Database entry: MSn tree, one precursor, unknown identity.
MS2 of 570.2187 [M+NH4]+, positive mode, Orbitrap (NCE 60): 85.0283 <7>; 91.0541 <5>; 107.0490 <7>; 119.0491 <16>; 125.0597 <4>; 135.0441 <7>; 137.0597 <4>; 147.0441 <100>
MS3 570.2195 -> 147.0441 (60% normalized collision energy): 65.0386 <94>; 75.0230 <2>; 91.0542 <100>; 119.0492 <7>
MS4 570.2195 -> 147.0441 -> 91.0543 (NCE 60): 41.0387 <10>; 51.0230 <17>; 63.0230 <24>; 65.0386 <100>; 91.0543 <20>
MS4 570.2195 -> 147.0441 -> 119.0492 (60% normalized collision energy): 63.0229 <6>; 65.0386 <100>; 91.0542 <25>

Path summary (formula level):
C26H36NO13+ -(C17H29NO11)-> C9H7O2+ -(C2O2)-> C7H7+
C26H36NO13+ -(C17H29NO11)-> C9H7O2+ -(CO)-> C8H7O+
1. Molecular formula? C26H32O13
2. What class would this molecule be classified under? Lignan glycosides
3. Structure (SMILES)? O1C(CO)C(O)C(O)C(O)C1Oc1ccc(C2OCC3(O)C(c4ccc(O)c(OC)c4)OCC23O)cc1OC
4. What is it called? Prinsepiol-4-O-Beta-D-Glucopyranoside
5. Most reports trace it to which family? Caprifoliaceae
